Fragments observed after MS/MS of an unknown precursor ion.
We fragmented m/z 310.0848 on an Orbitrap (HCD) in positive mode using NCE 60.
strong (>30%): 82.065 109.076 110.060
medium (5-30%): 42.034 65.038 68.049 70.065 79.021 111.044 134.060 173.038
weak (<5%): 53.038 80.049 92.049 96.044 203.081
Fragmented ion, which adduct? [M+H]+. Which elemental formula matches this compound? C13H15N3O4S. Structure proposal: N(C(=O)CC1=C(C)NS(=O)(=O)N=C1C)c1cccc(O)c1.
